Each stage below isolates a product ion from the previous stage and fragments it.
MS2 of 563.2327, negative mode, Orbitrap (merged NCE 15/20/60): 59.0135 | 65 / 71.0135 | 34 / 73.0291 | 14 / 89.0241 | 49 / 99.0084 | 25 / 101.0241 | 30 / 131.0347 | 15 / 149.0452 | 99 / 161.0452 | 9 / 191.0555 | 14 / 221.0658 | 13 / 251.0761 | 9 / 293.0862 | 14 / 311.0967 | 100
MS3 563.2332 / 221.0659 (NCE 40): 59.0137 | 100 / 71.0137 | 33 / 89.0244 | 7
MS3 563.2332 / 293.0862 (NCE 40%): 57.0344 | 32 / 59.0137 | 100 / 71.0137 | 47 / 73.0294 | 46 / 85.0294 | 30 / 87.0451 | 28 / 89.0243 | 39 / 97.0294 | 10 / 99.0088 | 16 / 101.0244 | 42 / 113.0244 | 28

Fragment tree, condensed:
C25H39O14-, minus C17H26O7 gives C8H13O7-
C25H39O14-, minus C14H22O5 gives C11H17O9-
1. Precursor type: [M+HCOO]-
2. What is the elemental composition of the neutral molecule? C24H38O12
3. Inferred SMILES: CC(=O)C=C=C1C(C)(C)CC(O)CC1(C)OC1OC(COC2OCC(O)(CO)C2O)C(O)C(O)C1O
